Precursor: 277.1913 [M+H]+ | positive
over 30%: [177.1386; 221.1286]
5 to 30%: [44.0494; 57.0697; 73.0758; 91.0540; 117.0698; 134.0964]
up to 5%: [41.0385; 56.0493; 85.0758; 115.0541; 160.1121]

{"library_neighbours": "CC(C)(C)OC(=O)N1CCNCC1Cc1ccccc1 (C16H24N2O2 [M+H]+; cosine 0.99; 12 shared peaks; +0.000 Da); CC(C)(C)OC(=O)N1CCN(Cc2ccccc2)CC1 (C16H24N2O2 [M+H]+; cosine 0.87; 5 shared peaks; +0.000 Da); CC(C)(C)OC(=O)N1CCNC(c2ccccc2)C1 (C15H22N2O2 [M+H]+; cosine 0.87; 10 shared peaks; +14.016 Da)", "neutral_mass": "276.1838", "candidate_formulas": "C16H24N2O2 (+0.9 ppm), C9H24N8S (-1.6 ppm), C13H25FN2O3 (-3.2 ppm), C11H25ClN6 (+4.0 ppm)", "formula": "C16H24N2O2", "fragments": "221.1286 C12H17N2O2+, 177.1386 C11H17N2+, 91.0540 C7H7+", "smiles": "c1ccc(CC2CN(C(=O)OC(C)(C)C)CCN2)cc1", "name": "1-BOC-3-BENZYLPIPERAZINE", "instrument": "Orbitrap ID-X", "collision_energy": "stepped or merged NCE 15/20/60"}
